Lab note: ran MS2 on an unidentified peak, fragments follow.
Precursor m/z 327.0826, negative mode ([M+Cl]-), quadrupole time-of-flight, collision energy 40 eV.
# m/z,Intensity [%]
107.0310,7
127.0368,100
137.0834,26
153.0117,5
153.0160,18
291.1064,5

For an [M+Cl]- ion, the uncharged species has mass 327.0826 - 34.9694 = 292.1132 Da.
10 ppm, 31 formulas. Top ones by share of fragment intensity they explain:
C14H14F2N4O -1.3 ppm, 100%
C7H11F3N10 +4.0 ppm, 100%
C9H12N10O2 -4.4 ppm, 96%
Coverage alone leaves C14H14F2N4O and C7H11F3N10 tied. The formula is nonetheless C14H14F2N4O (-1.3 ppm, RDBE 9).
Which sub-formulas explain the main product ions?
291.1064 C14H13F2N4O-, loss of hydrogen chloride (ClH)
153.0160 C8H3F2O-, loss of C6H11ClN4
137.0834 C6H9N4-, loss of C8H5ClF2O
127.0368 C7H5F2-, loss of C7H9ClN4O
Putative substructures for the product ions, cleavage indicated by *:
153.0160 *C(=O)Cc1ccc(F)c(F)c1
137.0834 *Nc1nnc2n1CCCC2
127.0368 *Cc1ccc(F)c(F)c1
The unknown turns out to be 2-(3,4-difluorophenyl)-N-{5H,6H,7H,8H-[1,2,4]triazolo[4,3-a]pyridin-3-yl}acetamide; its formula is C14H14F2N4O and its SMILES is c1(CC(=O)Nc2nnc3n2CCCC3)ccc(F)c(F)c1.
